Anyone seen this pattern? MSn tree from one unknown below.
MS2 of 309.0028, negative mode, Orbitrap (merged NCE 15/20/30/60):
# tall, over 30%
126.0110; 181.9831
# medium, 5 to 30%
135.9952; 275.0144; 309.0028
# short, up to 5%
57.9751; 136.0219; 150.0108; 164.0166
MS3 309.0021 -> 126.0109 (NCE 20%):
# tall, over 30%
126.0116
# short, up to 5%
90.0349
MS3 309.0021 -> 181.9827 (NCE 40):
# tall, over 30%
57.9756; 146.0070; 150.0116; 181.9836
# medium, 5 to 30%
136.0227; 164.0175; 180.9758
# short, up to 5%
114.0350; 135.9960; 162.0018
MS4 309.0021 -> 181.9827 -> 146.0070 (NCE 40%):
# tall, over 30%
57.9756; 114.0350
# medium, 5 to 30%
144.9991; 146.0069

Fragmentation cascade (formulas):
C14H11Cl2N2S- -(C8H6ClNS)-> C6H5ClN-
C14H11Cl2N2S- -(C6H6ClN)-> C8H5ClNS- -(ClH)-> C8H4NS-
{"adduct": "[M-H]-", "formula": "C14H12Cl2N2S", "name": "N-(3-chlorobenzyl)-N'-(4-chlorophenyl)thiourea", "smiles": "S=C(NCc1cccc(Cl)c1)Nc1ccc(Cl)cc1"}
